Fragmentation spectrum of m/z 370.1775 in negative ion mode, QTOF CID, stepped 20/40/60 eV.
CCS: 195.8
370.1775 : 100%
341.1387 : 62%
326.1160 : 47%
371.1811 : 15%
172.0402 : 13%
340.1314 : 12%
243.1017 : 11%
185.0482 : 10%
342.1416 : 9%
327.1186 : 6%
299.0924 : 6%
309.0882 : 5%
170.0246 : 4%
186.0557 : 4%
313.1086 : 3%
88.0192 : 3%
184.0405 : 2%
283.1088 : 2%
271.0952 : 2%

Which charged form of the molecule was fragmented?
[M-H]-
exact_mass_neutral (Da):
371.1845
Candidate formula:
C20H25N3O4
Assign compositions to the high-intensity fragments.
341.1387 C18H19N3O4-; 340.1314 C18H18N3O4-; 326.1160 C17H16N3O4-; 185.0482 C11H7NO2-; 172.0402 C10H6NO2-
What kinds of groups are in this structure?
amide; benzene ring; indole; piperidine
SMILES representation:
C1CC(C(N)=O)CCN1C(=O)c1cc2c(OCC)cc3c(c2[nH]1)OC(C)C3
